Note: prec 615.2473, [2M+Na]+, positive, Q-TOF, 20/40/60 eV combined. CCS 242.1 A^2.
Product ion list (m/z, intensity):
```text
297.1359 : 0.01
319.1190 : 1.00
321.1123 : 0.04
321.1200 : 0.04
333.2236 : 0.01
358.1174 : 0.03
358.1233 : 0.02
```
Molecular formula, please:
C15H21ClN2O2
Unsaturation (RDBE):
6
